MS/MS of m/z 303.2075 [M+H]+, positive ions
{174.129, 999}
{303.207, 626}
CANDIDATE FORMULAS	C18H26N2O2 (+2.6 ppm), C8H24F2N8O2 (+4.0 ppm), C13H27ClN6 (+5.5 ppm), C11H23FN8O (+7.7 ppm); 11 CHNOPSFCl formulas within 10 ppm
FORMULA	C18H26N2O2
FRAGMENTS	174.129 C12H16N+
GROUPS	amide, tertiary amine, benzene ring, morpholine, pyrrolidine
SMILES	O=C(CCN1CCCC1Cc1ccccc1)N1CCOCC1
INSTRUMENT	Bruker timsTOF Pro 2
COLLISION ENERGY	20 eV
CCS	171.6
